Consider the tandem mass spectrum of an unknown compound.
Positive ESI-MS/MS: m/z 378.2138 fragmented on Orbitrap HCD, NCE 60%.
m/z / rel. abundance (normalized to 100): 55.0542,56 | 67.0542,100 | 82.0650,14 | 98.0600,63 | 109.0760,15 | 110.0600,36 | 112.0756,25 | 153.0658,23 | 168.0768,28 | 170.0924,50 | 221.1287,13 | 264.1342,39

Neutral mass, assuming [M+H]+: 378.2138 - 1.0073 = 377.2065 Da.
Got 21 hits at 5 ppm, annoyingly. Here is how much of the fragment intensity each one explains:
C18H27N5O4 +0.6 ppm, 100%
C13H28ClN9O2 +2.8 ppm, 97%
C12H28N9O3P +3.3 ppm, 100%
Tie-break: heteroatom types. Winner C18H27N5O4 (+0.6 ppm, RDBE 8); runner-up C12H28N9O3P needs more element kinds.
What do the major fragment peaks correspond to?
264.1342 C13H18N3O3+, loss of C5H10N2O
170.0924 C7H12N3O2+, loss of C11H16N2O2
168.0768 C7H10N3O2+, loss of C11H18N2O2
153.0658 C7H9N2O2+, loss of C11H19N3O2
112.0756 C6H10NO+, loss of C12H18N4O3
110.0600 C6H8NO+, loss of C12H20N4O3
98.0600 C5H8NO+, loss of C13H20N4O3
67.0542 C5H7+, loss of C13H21N5O4
55.0542 C4H7+, loss of C14H21N5O4
Structure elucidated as C1CC(C(=O)N2CCC(c3n[nH]c(=O)o3)CC2)CCN1C(=O)N1CCCC1; its formula is C18H27N5O4.
